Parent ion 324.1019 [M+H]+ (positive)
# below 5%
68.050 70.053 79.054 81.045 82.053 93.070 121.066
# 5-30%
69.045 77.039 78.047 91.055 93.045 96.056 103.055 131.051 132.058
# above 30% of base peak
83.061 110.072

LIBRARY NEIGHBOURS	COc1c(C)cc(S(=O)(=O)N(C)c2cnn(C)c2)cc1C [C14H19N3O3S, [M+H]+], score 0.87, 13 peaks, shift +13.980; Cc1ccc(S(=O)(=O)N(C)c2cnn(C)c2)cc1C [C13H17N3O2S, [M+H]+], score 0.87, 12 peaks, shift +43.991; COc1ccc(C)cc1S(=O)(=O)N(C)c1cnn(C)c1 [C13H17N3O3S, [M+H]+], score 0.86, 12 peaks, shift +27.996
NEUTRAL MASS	323.0940
FORMULA	C14H17N3O4S
FRAGMENTS	110.072 C5H8N3+, 103.055 C8H7+, 96.056 C4H6N3+, 83.061 C4H7N2+, 69.045 C3H5N2+
RDBE	8
SMILES	CCc1ccc(S(=O)(=O)N(C)c2cnn(C)c2)cc1C(=O)O
INSTRUMENT	Bruker timsTOF Pro 2
COLLISION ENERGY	60 eV
CCS	171.6
